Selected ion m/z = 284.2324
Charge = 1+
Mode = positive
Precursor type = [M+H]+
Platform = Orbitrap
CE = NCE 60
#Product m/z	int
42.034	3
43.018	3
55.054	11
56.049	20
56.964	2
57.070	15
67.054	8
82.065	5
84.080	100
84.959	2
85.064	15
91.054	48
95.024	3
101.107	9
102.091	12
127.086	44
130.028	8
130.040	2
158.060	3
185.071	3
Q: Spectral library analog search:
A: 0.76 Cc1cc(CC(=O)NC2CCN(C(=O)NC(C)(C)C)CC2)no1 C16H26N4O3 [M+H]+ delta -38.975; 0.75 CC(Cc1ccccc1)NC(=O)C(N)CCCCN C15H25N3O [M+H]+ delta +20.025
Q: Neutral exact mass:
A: 283.2260
Q: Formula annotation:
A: C15H29N3O2
Q: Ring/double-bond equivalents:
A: 3
